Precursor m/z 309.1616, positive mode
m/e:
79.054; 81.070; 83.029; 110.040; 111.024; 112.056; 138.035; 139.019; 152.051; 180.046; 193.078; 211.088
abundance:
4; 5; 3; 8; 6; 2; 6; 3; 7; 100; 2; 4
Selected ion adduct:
[M+H]+
Exact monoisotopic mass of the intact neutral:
308.1536
Write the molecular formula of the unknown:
C16H21FN2O3
Fragment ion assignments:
180.046 C9H7FNO2+, 152.051 C8H7FNO+, 138.035 C7H5FNO+, 110.040 C6H5FN+, 81.070 C6H9+
Inferred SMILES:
CC(=O)Nc1ccc(F)c(C(=O)N(C)CC2CCCCO2)c1
What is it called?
5-acetamido-2-fluoro-N-methyl-N-[(oxan-2-yl)methyl]benzamide
Instrument:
Bruker timsTOF Pro 2
Collision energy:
40 eV
Collision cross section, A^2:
172.1
